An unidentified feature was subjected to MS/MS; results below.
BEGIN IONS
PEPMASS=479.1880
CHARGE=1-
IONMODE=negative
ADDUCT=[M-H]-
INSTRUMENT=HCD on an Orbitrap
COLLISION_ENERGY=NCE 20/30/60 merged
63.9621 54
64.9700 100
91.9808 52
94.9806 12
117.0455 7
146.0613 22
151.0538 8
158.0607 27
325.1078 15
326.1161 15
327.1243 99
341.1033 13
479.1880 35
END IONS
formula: C24H28N6O3S
smiles: Cc1cc2cc(Oc3ccnc(Nc4cccc(CS(=O)(=O)NCCN(C)C)c4)n3)ccc2[nH]1
name: Sulfatinib
